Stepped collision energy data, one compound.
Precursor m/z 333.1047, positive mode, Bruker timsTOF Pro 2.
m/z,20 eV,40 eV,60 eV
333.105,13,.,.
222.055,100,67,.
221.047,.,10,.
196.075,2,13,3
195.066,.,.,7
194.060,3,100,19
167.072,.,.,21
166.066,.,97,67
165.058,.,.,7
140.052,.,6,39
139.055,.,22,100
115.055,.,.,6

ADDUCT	[M+H]+
FRAGMENTS	222.055 C14H8NO2+; 196.075 C13H10NO+; 194.060 C13H8NO+; 140.052 C4H8F2NO2+
FORMULA	C17H14F2N2O3
SMILES	c1ccc(-c2onc3ccc(C(=O)NCC(F)(F)CO)cc23)cc1
